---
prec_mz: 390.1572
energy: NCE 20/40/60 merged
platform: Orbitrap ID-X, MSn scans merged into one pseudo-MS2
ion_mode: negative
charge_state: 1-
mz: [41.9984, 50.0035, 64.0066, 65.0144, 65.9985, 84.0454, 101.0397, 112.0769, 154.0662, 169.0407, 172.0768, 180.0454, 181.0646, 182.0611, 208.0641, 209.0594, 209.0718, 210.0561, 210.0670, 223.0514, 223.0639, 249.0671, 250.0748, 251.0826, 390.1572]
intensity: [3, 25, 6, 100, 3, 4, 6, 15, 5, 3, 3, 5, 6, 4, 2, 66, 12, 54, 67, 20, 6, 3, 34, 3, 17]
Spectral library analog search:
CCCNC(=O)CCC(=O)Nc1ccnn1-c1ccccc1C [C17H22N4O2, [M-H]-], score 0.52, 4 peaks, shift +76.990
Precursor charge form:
[M-H]-
Formula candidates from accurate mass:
C21H21N5O3 (+0.1 ppm), C14H26F4N3O3P (-0.8 ppm), C13H31ClN3O6P (+1.5 ppm), C11H30N5O6PS (-2.5 ppm), C16H21F4N5O2 (+3.4 ppm); 49 CHNOPSFCl formulas within 5 ppm
Best-fit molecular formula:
C21H21N5O3
Deduce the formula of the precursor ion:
C21H20N5O3-
Major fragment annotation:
210.0670 C12H8N3O-; 209.0594 C12H7N3O-; 50.0035 C3N-
Do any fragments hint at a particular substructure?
41.9984 = cyanate
Write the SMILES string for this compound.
c1c(-c2ccccc2)nc2cc(C(=O)N3CCN(C(=O)C4CC4)CC3)[nH]n2c1=O
